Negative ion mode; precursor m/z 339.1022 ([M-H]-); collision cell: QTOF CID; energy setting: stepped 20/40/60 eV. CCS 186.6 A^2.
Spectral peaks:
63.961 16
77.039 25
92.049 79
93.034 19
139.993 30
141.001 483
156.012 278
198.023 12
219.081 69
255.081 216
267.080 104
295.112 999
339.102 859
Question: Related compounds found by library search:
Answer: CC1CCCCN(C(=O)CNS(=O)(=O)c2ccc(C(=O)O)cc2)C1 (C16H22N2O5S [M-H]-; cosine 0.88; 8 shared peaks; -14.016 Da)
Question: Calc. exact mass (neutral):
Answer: 340.1093
Question: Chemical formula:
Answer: C15H20N2O5S
Question: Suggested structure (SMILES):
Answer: C1CN(C2CC2)CC(CNS(=O)(=O)c2ccc(C(=O)O)cc2)O1
Question: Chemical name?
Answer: 4-{[(4-cyclopropylmorpholin-2-yl)methyl]sulfamoyl}benzoic acid
